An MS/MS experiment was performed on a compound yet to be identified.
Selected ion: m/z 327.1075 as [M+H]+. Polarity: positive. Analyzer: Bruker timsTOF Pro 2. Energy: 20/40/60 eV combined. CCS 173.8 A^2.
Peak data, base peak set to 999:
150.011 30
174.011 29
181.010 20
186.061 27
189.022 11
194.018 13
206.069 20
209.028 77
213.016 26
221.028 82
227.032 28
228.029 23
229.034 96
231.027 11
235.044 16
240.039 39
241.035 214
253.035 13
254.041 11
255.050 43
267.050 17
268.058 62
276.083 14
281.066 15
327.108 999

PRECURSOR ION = C16H18ClF2N2O+
FRAGMENTS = 241.035 C11H8ClF2N2+, 229.034 C10H8ClF2N2+, 221.028 C11H7ClFN2+
FORMULA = C16H17ClF2N2O
SMILES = CC1CCN(c2cc(C(F)F)nc3ccc(Cl)cc23)C1CO
